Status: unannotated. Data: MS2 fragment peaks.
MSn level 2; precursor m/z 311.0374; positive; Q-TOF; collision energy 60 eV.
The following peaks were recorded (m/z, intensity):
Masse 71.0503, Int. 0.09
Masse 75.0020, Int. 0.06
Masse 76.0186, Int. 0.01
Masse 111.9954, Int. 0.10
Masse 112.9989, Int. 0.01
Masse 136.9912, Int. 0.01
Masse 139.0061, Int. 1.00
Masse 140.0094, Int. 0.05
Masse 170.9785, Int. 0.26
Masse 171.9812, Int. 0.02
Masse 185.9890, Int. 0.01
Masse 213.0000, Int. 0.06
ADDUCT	[M+H]+
FORMULA	C12H11ClN4O2S
SMILES	O=C(Nc1nc(-c2ncccc2Cl)ns1)C1CCCO1
